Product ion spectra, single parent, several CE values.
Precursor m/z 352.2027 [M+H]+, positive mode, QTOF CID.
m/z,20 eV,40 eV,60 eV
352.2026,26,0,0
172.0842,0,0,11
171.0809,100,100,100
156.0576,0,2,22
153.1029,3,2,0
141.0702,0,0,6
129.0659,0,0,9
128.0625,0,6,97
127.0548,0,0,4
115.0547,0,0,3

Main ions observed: 171.0809 C12H11O+, 128.0625 C10H8+. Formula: C21H25N3O2. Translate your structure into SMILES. COc1ccc2cc(CNCC3CCOC3c3nccn3C)ccc2c1.
